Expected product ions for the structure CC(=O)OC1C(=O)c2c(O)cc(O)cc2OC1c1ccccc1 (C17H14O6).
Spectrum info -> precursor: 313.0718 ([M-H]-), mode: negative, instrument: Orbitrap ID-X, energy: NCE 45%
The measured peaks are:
> 30 %: 253.0513 [C15H9O4-]
5–30 %: 271.0621 [C15H11O5-], 197.0612 [C13H9O2-]
≤ 5 %: 283.0248, 225.0564 [C14H9O3-], 209.0613 [C14H9O2-], 147.0090 [C8H3O3-], 59.0137 [C2H3O2-]
